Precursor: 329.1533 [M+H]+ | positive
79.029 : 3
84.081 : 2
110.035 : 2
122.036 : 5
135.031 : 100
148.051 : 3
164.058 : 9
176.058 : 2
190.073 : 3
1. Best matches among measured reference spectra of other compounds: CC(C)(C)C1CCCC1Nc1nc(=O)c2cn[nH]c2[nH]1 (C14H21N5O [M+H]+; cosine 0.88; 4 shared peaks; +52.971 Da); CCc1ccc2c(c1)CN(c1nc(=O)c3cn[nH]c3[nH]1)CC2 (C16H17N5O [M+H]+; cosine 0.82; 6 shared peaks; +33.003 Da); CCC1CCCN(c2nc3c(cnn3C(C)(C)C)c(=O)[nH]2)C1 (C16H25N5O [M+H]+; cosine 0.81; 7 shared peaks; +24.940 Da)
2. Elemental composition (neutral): C16H17FN6O
3. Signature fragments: 84.081 = tetrahydropyridinium (piperidine type)
4. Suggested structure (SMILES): O=c1nc(N2CCC(Nc3ccc(F)cc3)CC2)[nH]c2[nH]ncc12
5. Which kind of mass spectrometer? Bruker timsTOF Pro 2
6. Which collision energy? 60 eV
